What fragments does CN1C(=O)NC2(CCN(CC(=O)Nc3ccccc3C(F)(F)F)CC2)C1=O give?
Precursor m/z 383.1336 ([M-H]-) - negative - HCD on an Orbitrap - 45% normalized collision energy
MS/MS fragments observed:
m/z | intensity
135.0615 | 5
160.0371 | 100
166.0614 | 16
194.0925 | 72
266.0921 | 2
